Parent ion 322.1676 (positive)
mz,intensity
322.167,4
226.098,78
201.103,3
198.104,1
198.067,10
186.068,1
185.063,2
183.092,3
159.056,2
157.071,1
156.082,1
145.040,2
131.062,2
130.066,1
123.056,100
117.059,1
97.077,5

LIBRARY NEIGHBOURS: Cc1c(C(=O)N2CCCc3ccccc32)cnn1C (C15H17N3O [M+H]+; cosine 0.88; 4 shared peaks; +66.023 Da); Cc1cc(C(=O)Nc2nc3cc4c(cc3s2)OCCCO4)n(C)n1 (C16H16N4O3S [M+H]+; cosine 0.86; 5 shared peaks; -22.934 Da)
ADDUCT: [M+H]+
FORMULA: C18H19N5O
FRAGMENTS: 226.098 C13H12N3O+; 198.067 C11H8N3O+; 123.056 C6H7N2O+; 97.077 C5H9N2+
RDBE: 12
SMILES: Cc1cc(C(=O)Nc2cc(C3CC3)nn2-c2ccccc2)n(C)n1
INSTRUMENT: Bruker timsTOF Pro 2
COLLISION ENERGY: 40 eV
